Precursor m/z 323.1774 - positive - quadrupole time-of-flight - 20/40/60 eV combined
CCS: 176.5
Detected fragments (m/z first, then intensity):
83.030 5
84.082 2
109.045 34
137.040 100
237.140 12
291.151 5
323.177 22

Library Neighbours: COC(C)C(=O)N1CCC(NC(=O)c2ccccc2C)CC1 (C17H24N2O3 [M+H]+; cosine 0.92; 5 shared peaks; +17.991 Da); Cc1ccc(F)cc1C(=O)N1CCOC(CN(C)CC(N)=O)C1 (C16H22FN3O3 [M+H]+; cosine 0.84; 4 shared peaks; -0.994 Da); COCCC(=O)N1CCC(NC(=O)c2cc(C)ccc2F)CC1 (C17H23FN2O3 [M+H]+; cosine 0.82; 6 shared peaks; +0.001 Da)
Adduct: [M+H]+
Candidate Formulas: C12H27ClN6S (-1.6 ppm), C15H28FO4P (-2.5 ppm), C17H23FN2O3 (+2.6 ppm), C10H20F2N8O2 (+7.4 ppm), C12H26N4O4S (+8.2 ppm); 30 CHNOPSFCl formulas within 10 ppm
Formula: C17H23FN2O3
Fragments: 291.151 C16H20FN2O2+; 237.140 C13H18FN2O+; 137.040 C8H6FO+; 109.045 C7H6F+
Smiles: COCCC(=O)N1CCC(NC(=O)c2ccc(F)cc2C)CC1
